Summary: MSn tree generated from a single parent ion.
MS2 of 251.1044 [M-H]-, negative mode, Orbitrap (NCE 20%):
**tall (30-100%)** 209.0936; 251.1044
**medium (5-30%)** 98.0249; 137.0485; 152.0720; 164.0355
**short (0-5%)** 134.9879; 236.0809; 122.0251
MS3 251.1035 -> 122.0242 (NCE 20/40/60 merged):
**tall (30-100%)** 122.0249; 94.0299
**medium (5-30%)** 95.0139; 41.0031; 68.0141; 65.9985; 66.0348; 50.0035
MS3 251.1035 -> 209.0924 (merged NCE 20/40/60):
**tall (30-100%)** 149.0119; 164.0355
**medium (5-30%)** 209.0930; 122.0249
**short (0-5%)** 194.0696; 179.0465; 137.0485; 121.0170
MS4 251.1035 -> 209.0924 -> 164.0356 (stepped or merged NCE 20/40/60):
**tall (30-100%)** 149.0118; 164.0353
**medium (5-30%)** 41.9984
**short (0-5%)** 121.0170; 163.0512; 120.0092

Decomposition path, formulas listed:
C12H15N2O4- -(C2H2O)-> C10H13N2O3- -(C2H7N)-> C8H6NO3-
From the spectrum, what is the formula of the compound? C12H16N2O4
Putative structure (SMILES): COc1ccc(OC)c(NC(=O)CNC(C)=O)c1
